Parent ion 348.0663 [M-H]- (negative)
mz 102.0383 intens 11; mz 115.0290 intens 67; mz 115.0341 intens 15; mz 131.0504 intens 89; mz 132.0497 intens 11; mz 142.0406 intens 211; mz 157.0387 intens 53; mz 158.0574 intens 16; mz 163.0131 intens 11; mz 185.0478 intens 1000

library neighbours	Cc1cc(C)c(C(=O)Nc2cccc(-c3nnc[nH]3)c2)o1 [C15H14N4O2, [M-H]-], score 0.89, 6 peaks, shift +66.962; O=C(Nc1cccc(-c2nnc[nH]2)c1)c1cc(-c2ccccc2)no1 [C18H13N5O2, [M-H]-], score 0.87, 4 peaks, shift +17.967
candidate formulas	C18H12ClN5O (+1.5 ppm), C16H17ClN3O2P (-3.2 ppm), C8H18ClFN5O5P (+5.1 ppm), C8H15F4N7S2 (-8.8 ppm); 103 CHNOPSFCl formulas within 10 ppm
formula	C18H12ClN5O
rdbe	15
smiles	c1ccnc2c(C(=O)Nc3cccc(-c4nnc[nH]4)c3)ccc(Cl)c12
instrument	Bruker timsTOF Pro 2
collision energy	60 eV
ccs	189.1
